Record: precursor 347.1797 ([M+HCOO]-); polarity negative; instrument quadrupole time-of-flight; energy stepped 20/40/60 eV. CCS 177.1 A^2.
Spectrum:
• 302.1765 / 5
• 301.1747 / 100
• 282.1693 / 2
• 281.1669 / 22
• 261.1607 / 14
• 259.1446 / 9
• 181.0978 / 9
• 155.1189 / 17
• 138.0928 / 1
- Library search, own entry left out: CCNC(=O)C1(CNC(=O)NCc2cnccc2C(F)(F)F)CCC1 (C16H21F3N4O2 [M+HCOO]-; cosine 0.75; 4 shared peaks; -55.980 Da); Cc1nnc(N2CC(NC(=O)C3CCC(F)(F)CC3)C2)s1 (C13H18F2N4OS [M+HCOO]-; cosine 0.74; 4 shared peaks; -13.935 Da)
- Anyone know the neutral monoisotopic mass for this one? 302.1806
- What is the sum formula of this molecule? C15H24F2N2O2
- Structure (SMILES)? CCNC(=O)C1(NC(=O)C2CCC(F)(F)CC2)CCCC1
